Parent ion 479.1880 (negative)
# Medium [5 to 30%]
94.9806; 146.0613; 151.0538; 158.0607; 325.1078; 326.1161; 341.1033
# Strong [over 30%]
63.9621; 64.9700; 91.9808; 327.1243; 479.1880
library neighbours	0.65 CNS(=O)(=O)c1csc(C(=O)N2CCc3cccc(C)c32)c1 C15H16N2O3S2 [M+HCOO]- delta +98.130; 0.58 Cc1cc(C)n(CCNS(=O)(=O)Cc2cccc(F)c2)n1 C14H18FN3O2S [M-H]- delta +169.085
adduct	[M-H]-
formula	C24H28N6O3S
fragments	146.0613 C9H8NO-, 91.9808 CH2NO2S-, 64.9700 HO2S-, 63.9621 O2S-
groups	tertiary amine; aniline nitrogen; sulfonamide; benzene ring; indole; pyrimidine
name	Sulfatinib
smiles	CN(C)CCNS(=O)(=O)Cc1cccc(Nc2nccc(Oc3ccc4[nH]c(C)cc4c3)n2)c1
instrument	Orbitrap ID-X
collision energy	NCE 20/30/60 merged
